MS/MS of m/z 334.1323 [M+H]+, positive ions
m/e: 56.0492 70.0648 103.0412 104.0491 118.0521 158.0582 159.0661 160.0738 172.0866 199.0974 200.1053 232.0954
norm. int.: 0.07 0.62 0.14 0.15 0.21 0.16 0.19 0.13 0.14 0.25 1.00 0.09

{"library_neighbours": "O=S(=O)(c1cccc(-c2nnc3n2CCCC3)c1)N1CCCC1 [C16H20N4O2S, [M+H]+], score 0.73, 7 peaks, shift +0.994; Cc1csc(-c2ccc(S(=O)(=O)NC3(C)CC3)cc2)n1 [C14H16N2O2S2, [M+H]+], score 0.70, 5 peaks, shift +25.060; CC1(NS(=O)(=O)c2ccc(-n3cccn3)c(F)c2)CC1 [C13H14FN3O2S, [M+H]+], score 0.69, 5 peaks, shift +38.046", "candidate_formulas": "C14H23NO6S (+1.2 ppm), C14H21ClFN3O3 (-1.6 ppm), C16H20N3O3P (+2.4 ppm), C15H19N5O2S (-2.8 ppm), C15H16F5N3 (-4.2 ppm); 27 CHNOPSFCl formulas within 5 ppm", "formula": "C15H19N5O2S", "groups": "sulfonamide, benzene ring, pyrrolidine", "smiles": "C=CCNc1n[nH]c(-c2cccc(S(=O)(=O)N3CCCC3)c2)n1", "instrument": "Orbitrap ID-X", "collision_energy": "60% (normalized)"}
